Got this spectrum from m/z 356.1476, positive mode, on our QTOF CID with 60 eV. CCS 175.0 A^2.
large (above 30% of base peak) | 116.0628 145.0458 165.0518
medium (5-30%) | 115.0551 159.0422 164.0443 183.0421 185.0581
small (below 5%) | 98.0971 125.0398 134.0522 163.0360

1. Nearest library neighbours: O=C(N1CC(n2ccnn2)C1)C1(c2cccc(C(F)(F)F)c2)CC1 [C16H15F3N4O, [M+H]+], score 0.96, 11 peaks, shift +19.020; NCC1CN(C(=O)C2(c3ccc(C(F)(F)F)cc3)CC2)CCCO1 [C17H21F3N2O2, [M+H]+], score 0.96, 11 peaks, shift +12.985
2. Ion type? [M+H]+
3. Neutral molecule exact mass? 355.1395
4. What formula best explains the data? C18H20F3NO3
5. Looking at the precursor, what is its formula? C18H21F3NO3+
6. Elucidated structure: CC1CC(C(=O)O)CN(C(=O)C2(c3cccc(C(F)(F)F)c3)CC2)C1
